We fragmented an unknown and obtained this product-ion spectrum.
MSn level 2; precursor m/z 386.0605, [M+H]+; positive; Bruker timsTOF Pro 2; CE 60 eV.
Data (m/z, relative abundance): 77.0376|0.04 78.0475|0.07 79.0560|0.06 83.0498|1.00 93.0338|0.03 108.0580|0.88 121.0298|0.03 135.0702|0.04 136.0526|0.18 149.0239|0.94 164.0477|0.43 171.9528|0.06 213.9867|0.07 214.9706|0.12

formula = C16H20BrNO5
smiles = C1(CC(=O)NC(C(=O)O)c2ccc(OC)c(Br)c2)CCOCC1
